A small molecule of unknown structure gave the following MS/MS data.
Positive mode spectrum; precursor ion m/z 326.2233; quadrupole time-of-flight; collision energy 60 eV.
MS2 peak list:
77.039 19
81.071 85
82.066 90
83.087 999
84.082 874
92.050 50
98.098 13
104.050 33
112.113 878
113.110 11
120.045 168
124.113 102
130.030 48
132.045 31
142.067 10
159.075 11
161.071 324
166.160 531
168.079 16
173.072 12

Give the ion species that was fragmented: [M+H]+. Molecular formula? C20H27N3O. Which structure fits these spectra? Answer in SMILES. Cn1c(CN(CC2CC2)C2CCCCC2)nc2ccccc2c1=O.
